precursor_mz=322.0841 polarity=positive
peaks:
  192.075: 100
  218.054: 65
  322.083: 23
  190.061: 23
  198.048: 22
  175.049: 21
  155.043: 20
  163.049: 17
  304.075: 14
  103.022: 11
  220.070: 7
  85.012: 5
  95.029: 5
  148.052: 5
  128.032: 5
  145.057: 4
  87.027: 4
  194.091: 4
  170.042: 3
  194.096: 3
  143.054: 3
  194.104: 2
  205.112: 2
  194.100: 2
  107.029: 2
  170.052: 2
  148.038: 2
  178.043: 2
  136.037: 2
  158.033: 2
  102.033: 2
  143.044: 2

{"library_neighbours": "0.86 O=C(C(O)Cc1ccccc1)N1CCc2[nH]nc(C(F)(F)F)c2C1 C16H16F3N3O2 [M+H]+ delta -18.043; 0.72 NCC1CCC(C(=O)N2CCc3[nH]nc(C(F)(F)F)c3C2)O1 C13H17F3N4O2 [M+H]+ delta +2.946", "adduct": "[M+H]+", "formula": "C12H14F3N3O2S", "groups": "amide, alcohol, thioether, pyrazole, trifluoromethyl", "smiles": "O=C(N1CCc2[nH]nc(C(F)(F)F)c2C1)C1(O)CCSC1", "instrument": "Bruker timsTOF Pro 2", "collision_energy": "stepped 20/40/60 eV", "ccs": "170.1"}
